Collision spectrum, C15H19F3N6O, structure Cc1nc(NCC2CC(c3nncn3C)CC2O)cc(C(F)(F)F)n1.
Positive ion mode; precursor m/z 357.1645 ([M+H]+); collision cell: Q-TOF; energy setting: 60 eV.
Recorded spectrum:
#m/e,I(rel),ion
77.039,69,C6H5+
79.054,70,C6H7+
84.056,63,C3H6N3+
146.072,95,C8H8N3+
147.079,73,
161.033,100,C6H4F3N2+
162.103,66,C9H12N3+
190.058,51,C7H7F3N3+
